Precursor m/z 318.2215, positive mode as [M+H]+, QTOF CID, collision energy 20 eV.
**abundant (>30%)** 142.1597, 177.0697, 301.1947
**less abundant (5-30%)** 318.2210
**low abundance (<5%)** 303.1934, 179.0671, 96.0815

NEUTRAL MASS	317.2137
NEUTRAL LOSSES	H3N (ammonia) to 301.1947
FORMULA	C15H31N3O2S
RDBE	2
GROUPS	primary amine; sulfonamide; piperidine
SMILES	CC(C)(C)C1CCN(S(=O)(=O)N2CCC(CN)CC2)CC1
